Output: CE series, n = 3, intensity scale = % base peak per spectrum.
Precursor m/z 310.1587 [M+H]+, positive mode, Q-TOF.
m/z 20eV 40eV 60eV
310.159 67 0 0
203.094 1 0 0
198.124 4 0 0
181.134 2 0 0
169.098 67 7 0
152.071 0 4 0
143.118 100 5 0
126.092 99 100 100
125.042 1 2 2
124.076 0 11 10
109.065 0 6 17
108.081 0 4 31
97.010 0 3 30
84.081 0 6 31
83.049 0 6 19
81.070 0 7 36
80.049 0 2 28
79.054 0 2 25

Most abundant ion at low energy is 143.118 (C7H15N2O+); at high energy it is 126.092 (C7H12NO+).
1. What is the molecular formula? C15H23N3O2S
2. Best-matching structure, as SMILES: CC(CNC(=O)N1CCCC(CC(N)=O)C1)c1ccsc1
